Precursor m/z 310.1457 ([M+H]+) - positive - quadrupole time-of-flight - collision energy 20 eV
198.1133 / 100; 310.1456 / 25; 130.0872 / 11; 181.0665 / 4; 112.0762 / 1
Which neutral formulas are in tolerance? C13H21F2NO5 (-1.2 ppm), C16H20FNO4 (+2.5 ppm), C12H19N7OS (+4.0 ppm), C11H20F5NO3 (+6.8 ppm), C14H20ClN5O (+9.0 ppm); 29 CHNOPSFCl formulas within 10 ppm. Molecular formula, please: C16H20FNO4. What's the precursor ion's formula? C16H21FNO4+. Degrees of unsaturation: 7. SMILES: O=C(O)C1CCN(C(=O)CCCOc2ccc(F)cc2)CC1.
